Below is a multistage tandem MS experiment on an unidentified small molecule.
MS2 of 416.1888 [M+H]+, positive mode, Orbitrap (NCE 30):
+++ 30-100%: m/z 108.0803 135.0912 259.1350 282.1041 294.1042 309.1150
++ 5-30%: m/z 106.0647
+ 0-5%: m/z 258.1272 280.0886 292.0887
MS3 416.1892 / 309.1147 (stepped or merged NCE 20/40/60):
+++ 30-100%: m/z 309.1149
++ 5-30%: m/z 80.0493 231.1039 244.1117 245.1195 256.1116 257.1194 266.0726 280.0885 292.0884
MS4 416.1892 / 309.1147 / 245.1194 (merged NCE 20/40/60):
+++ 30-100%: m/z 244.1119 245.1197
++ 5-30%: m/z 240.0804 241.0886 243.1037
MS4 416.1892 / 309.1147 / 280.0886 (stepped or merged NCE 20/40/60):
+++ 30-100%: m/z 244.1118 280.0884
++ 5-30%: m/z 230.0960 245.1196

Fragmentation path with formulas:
C26H27ClN3+, minus C7H9N gives C19H18ClN2+, minus CH3ClN gives C18H15N+
C26H27ClN3+, minus C7H9N gives C19H18ClN2+, minus CH3N gives C18H15ClN+
Molecular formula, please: C26H26ClN3
Q: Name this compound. Rupatadine
Which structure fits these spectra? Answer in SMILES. C1Cc2cc(Cl)ccc2C(=C2CCN(Cc3cncc(C)c3)CC2)c2ncccc21
